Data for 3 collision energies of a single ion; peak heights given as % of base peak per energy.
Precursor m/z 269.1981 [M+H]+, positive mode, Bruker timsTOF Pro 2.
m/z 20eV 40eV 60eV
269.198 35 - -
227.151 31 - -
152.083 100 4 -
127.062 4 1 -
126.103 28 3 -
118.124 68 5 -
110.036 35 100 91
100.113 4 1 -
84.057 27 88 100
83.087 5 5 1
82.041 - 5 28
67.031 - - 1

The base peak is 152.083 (C7H10N3O+) when the collision energy is low and 84.057 (C3H6N3+) when it is high.
Q: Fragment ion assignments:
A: 227.151 C10H19N4O2+; 152.083 C7H10N3O+; 126.103 C6H12N3+; 118.124 C6H16NO+; 110.036 C4H4N3O+; 84.057 C3H6N3+; 82.041 C3H4N3+
Q: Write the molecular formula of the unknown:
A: C13H24N4O2
Q: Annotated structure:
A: CC(C)CC(CO)NC(=O)Nc1ccnn1C(C)C
Q: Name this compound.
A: 3-(1-hydroxy-4-methylpentan-2-yl)-1-[1-(propan-2-yl)-1H-pyrazol-5-yl]urea
